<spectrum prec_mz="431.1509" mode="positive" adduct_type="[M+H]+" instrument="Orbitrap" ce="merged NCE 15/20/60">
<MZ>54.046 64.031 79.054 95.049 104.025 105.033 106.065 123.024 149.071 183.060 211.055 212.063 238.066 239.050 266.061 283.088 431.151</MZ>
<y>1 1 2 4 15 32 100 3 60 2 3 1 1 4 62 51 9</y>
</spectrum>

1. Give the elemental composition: C24H19FN4O3
2. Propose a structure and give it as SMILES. NC(=O)Nc1ccc(CNC(=O)c2ccccc2-c2ncc(-c3ccc(F)cc3)o2)cc1
